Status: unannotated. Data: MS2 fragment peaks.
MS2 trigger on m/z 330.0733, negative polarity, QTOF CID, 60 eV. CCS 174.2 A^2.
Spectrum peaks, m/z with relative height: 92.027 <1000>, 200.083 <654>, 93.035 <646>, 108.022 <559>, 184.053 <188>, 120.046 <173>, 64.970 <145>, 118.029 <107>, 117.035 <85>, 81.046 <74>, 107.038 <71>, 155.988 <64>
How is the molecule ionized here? [M-H]-. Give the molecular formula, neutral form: C13H15F2N3O3S. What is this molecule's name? 4-(2,2-difluoroethoxy)-N-[(1-methyl-1H-pyrazol-5-yl)methyl]benzene-1-sulfonamide. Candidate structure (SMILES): Cn1nccc1CNS(=O)(=O)c1ccc(OCC(F)F)cc1.
